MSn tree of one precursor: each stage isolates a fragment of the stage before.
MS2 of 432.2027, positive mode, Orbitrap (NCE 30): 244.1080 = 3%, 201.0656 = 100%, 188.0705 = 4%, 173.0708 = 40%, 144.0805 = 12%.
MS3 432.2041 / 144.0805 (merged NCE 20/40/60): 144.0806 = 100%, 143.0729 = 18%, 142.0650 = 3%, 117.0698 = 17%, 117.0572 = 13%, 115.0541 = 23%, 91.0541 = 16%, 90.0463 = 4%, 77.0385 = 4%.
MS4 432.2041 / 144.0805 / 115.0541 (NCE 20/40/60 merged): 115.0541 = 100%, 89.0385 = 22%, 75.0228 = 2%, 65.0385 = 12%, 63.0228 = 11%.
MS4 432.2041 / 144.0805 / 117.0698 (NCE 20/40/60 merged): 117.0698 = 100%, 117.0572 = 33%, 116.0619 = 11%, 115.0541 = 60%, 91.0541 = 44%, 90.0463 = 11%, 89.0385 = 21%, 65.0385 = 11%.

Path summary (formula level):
C24H26N5O3+, minus C14H16N4O3 gives C10H10N+, minus CH3N gives C9H7+
C24H26N5O3+, minus C14H16N4O3 gives C10H10N+, minus CHN gives C9H9+
1. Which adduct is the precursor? [M+H]+
2. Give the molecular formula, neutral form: C24H25N5O3
3. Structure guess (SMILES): CC(NC(=O)C(C)n1cnc2ccccc2c1=O)C(=O)NCCc1c[nH]c2ccccc12
